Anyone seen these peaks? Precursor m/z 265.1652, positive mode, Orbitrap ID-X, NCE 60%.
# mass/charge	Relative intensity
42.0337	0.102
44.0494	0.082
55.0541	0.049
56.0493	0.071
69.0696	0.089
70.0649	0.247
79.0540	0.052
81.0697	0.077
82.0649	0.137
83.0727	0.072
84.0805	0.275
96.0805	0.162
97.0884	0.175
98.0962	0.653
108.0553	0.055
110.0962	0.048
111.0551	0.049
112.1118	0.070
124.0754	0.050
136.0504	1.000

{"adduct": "[M+H]+", "formula": "C13H20N4O2", "smiles": "COC1(C)CCCN(C(=O)Nc2ccnnc2C)C1"}
